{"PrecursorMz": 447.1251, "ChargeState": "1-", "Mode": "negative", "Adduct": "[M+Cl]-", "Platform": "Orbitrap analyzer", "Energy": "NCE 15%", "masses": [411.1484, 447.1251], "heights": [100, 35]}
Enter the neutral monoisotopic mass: 412.1569. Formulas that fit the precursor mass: C13H28N6O5S2 (-1.4 ppm), C24H20F4N2 (-1.4 ppm), C21H24N4O3S (-2.9 ppm), C15H29ClF4N2O2S (-4.2 ppm), C14H24N10OS2 (-4.6 ppm); 79 CHNOPSFCl formulas within 5 ppm. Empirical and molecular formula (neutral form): C21H24N4O3S. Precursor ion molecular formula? C21H24ClN4O3S-. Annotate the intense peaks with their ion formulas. 411.1484 C21H23N4O3S-. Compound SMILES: CCn1cnc(S(=O)(=O)N2CCC(C(=O)Nc3cccc4ccccc34)CC2)c1. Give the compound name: 1-[(1-ETHYL-1H-IMIDAZOL-4-YL)SULFONYL]-N-(NAPHTHALEN-1-YL)PIPERIDINE-4-CARBOXAMIDE.
